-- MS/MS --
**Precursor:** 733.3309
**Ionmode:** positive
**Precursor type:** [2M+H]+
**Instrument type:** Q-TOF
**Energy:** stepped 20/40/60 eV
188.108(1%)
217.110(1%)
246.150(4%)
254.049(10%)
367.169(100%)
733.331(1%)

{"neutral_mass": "366.1613", "formula": "C18H26N2O4S", "fragments": "254.049 C11H12NO4S+; 246.150 C15H20NO2+", "rdbe": "7", "groups": "amide; methoxy; sulfonamide; benzene ring; piperidine", "smiles": "O=S(=O)(NC1CC1)c1cc(C(=O)N2CCCCC2CC)ccc1OC", "name": "N-cyclopropyl-5-(2-ethylpiperidine-1-carbonyl)-2-methoxybenzene-1-sulfonamide"}
